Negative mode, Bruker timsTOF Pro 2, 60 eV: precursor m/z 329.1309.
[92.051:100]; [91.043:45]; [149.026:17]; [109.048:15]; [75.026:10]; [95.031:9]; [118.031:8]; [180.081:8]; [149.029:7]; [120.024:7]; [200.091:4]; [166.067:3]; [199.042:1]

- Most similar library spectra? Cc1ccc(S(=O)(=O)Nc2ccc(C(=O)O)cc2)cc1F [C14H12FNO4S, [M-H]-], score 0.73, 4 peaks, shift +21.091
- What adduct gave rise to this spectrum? [M-H]-
- What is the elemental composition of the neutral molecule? C18H19FN2O3
- Output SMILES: CCCN(Cc1ccccc1F)C(=O)c1cc(C(=O)O)cnc1C
